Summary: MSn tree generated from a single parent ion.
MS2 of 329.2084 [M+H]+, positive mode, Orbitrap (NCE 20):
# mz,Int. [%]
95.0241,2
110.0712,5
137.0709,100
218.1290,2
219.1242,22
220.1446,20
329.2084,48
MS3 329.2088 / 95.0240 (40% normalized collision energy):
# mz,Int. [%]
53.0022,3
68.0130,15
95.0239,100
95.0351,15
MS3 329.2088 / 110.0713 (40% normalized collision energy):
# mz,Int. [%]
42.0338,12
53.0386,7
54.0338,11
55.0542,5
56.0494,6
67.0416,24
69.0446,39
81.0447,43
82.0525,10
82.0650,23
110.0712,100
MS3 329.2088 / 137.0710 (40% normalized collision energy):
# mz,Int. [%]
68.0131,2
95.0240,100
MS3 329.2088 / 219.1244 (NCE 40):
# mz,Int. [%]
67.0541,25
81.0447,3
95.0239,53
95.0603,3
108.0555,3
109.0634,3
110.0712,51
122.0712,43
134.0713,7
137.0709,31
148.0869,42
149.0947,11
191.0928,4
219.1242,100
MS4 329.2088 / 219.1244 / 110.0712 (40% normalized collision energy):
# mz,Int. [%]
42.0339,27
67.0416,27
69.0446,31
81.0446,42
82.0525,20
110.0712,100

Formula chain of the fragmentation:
C17H25N6O+, minus C13H22N4 gives C4H3N2O+
C17H25N6O+, minus C12H17N3O gives C5H8N3+
C17H25N6O+, minus C10H16N4 gives C7H9N2O+
C17H25N6O+, minus C6H10N2 gives C11H15N4O+, minus C6H7NO gives C5H8N3+
Formula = C17H24N6O
Name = N-methyl-N-{1-[1-(propan-2-yl)-1H-pyrazole-4-carbonyl]piperidin-4-yl}pyridazin-3-amine
Smiles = CC(C)n1cc(C(=O)N2CCC(N(C)c3cccnn3)CC2)cn1
